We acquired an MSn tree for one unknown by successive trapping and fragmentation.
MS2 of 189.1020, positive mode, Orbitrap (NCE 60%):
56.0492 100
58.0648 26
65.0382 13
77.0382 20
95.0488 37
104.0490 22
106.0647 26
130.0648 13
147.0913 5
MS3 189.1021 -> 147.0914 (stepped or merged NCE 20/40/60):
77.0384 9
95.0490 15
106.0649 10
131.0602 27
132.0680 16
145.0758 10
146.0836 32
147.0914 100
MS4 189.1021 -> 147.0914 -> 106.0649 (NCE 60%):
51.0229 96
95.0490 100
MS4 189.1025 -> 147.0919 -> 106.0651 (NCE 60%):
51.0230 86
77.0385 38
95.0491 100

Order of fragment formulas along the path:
C11H13N2O+ -(C2H2O)-> C9H11N2+ -(C2H3N)-> C7H8N+
C11H13N2O+ -(C2H2O)-> C9H11N2+ -(C2H3N)-> C7H8N+
Adduct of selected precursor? [M+H]+
Top-ranked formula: C11H12N2O
Give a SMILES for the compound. Cc1cc(=O)n(-c2ccccc2)n1C
Common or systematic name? antipyrine
